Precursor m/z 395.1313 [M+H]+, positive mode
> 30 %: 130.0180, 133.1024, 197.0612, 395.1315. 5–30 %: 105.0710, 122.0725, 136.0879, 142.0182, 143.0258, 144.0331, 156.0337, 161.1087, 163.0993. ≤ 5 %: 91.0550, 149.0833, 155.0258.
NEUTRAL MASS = 394.1230
FORMULA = C18H23ClN4O2S
PRECURSOR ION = C18H24ClN4O2S+
FRAGMENTS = 156.0337 C6H7ClN3+; 133.1024 C10H13+; 130.0180 C4H5ClN3+
GROUPS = sulfonamide, benzene ring, piperazine, pyrimidine, aryl chloride
SMILES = CC(C)(C)c1ccc(S(=O)(=O)N2CCN(c3ncncc3Cl)CC2)cc1
INSTRUMENT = Bruker timsTOF Pro 2
COLLISION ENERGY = 40 eV
CCS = 196.3
